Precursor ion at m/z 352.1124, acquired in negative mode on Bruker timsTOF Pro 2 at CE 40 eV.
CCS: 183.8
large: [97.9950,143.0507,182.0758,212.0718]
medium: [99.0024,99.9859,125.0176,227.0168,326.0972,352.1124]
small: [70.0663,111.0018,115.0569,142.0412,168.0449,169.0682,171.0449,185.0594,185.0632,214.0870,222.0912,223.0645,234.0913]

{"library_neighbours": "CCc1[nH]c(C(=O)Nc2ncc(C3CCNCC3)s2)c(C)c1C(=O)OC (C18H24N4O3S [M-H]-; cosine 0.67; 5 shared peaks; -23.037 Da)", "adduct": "[M-H]-", "formula": "C19H19N3O2S", "precursor_ion": "C19H18N3O2S-", "smiles": "O=C(c1cc2ccccc2cc1O)N1CCCN(c2nccs2)CC1"}
